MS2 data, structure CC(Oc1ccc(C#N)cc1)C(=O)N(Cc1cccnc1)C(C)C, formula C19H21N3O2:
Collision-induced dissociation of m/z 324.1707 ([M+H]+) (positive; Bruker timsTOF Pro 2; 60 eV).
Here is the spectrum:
149.107 7 C9H13N2+
135.055 5 C7H7N2O+
134.084 7 C8H10N2+
133.078 4 C8H9N2+
132.081 12 C9H10N+
120.081 4 C8H10N+
118.065 4 C8H8N+
117.058 6 C8H7N+
108.081 6 C7H10N+
108.044 3 C6H6NO+
107.067 18
106.065 31 C7H8N+
93.057 100 C6H7N+
92.050 23 C6H6N+
80.049 6 C5H6N+
79.042 8 C5H5N+
78.034 3 C5H4N+
72.081 3 C4H10N+
67.042 4 C4H5N+
66.046 2 C5H6+
CCS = 170.5
